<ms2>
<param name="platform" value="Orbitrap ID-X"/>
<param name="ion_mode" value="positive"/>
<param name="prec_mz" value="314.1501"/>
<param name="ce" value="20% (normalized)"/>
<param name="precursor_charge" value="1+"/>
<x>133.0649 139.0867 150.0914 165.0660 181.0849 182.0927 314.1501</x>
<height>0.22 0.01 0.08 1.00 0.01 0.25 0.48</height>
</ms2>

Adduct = [M+H]+
Formula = C17H19N3O3
Precursor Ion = C17H20N3O3+
Fragments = 182.0927 C8H12N3O2+; 165.0660 C8H9N2O2+; 150.0914 C9H12NO+; 133.0649 C9H9O+
Smiles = COc1cc(CNC(=O)NC2c3ccccc3CC2O)ccn1
